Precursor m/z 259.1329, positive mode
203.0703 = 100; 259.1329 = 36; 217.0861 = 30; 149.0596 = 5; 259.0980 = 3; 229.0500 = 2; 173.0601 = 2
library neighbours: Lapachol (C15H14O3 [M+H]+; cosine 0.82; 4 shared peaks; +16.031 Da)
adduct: [M+H]+
formula: C16H18O3
fragments: 217.0861 C13H13O3+; 149.0596 C9H9O2+
rdbe: 8
class: 1-benzopyrans
smiles: C=CC(C)(C)c1c(OC)oc2cccc(C)c2c1=O
instrument: Orbitrap ID-X
collision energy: NCE 30%
